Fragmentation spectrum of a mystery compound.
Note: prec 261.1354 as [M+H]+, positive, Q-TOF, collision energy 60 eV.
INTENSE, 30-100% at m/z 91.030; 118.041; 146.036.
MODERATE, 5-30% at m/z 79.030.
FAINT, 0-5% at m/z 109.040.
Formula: C13H16N4O2
Smiles: CC1CN(C(=O)c2cnn3cccnc23)CC(C)O1
Name: 2,6-dimethyl-4-{pyrazolo[1,5-a]pyrimidine-3-carbonyl}morpholine
